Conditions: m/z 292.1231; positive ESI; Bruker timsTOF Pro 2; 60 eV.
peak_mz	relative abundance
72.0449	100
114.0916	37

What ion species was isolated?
[M+H]+
Which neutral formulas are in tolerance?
C8H20F2N3O4P (-0.4 ppm), C13H17N5OS (+1.5 ppm), C15H15F2N3O (-8.6 ppm); 26 CHNOPSFCl formulas within 10 ppm
Q: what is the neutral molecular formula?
C13H17N5OS
What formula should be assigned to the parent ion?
C13H18N5OS+
Putative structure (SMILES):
N(C)(C)C(=O)CCCSc1n[nH]c(-c2ccccn2)n1
